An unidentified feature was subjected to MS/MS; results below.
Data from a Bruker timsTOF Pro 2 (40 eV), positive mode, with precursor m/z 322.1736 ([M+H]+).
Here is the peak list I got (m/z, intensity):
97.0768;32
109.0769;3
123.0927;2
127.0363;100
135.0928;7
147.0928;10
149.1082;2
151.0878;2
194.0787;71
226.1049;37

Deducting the [M+H]+ adduct from the precursor gives 322.1736 - 1.0073 = 321.1663 Da.
The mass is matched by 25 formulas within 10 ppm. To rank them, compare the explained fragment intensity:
C14H22F3N3O2 -0.3 ppm, 100%
C12H19N9O2 +0.5 ppm, 100%
C17H21F2N3O +3.3 ppm, 100%
C10H18F3N9 +8.1 ppm, 99%
C11H23N5O6 +4.6 ppm, 92%
Fragment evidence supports C17H21F2N3O and C12H19N9O2 equally; accepted formula C17H21F2N3O at +3.3 ppm with RDBE 8.
The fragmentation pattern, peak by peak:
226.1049 C12H14F2NO+, loss of C5H8N2
194.0787 C11H10F2N+, loss of C6H12N2O
127.0363 C7H5F2+, loss of C10H17N3O
97.0768 C5H9N2+, loss of C12H13F2NO
Confirmed: C1C(OC)CC(c2nc(C)c(C)[nH]2)N1Cc1cc(F)ccc1F (C17H21F2N3O).
